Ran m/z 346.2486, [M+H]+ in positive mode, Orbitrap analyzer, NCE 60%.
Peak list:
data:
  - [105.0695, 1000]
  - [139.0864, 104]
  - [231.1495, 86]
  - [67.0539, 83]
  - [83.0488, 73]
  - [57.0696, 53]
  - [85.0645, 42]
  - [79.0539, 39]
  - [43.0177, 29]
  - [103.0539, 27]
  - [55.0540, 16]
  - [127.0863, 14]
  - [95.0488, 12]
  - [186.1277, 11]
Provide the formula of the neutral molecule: C20H31N3O2. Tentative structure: CN(C(=O)NCC1CCN(CCc2ccccc2)C1)C1CCOCC1.
